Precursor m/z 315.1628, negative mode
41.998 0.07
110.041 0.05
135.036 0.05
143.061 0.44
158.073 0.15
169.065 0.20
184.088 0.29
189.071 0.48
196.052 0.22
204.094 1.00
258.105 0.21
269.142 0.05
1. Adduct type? [M-H]-
2. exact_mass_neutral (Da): 316.1699
3. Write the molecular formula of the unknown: C17H21FN4O
4. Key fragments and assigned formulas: 258.105 C14H13FN3O-, 204.094 C11H11FN3-, 196.052 C11H6N3O-, 184.088 C11H10N3-, 169.065 C10H7N3-
5. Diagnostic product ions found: 41.998 = cyanate
6. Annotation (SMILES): Cc1cc(C)n(-c2ccc(NC(=O)C3CCN(C)C3)cc2F)n1
7. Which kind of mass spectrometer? Orbitrap ID-X
8. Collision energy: NCE 60
